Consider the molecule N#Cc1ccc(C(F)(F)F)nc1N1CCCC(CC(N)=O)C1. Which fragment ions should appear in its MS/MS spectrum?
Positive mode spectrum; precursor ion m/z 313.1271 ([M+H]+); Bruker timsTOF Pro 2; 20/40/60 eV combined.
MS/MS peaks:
• 180.038 → 8
• 200.044 → 16
• 214.059 → 7
• 251.077 → 8
• 267.098 → 7
• 278.091 → 8
• 296.102 → 100
• 313.128 → 12
